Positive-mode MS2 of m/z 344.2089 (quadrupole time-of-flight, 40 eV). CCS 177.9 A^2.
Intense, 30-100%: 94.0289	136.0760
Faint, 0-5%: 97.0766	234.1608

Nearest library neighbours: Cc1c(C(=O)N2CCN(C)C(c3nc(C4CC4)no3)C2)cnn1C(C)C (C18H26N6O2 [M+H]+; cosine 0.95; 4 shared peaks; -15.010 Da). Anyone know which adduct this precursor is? [M+H]+. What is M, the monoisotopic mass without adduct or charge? 343.2008. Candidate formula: C18H25N5O2. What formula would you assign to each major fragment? 136.0760 C8H10NO+; 97.0766 C5H9N2+; 94.0289 C5H4NO+. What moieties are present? amide; tertiary amine; piperazine. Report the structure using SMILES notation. CC(C)n1cccc1C(=O)N1CCN(C)C(c2nc(C3CC3)no2)C1.
